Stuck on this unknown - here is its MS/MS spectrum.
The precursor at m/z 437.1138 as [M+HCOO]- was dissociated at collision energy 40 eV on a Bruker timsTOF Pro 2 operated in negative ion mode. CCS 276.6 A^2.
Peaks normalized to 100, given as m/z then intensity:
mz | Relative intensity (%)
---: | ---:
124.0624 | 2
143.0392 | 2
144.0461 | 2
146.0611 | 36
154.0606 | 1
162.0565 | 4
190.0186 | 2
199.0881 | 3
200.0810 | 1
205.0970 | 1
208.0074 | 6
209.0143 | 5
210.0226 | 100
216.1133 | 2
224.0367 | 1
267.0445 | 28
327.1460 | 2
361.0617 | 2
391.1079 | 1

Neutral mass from [M+HCOO]-: 437.1138 - 44.9982 = 392.1156 Da.
162 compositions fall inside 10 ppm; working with C17H20N4O5S (+0.4 ppm; RDBE 10).
What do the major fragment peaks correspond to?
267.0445 C11H11N2O4S-, loss of C7H10N2O3
210.0226 C9H8NO3S-, loss of C9H13N3O4
208.0074 C9H6NO3S-, loss of C9H15N3O4
146.0611 C9H8NO-, loss of C9H13N3O6S
Substructure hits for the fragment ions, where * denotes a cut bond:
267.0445 *C(O)CN(*)S(=O)(=O)c1ccc2c(c1)C(=O)NCC2
210.0226 *S(=O)(=O)c1ccc2c(c1)C(=O)NCC2
208.0074 *S(=O)(=O)c1ccc2c(c1)C(=O)NCC2
146.0611 *c1ccc2c(c1)C(=O)NCC2
Formula C17H20N4O5S - structure CCc1noc(C2CC(O)CN2S(=O)(=O)c2ccc3c(c2)C(=O)NCC3)n1.
Stereochemistry: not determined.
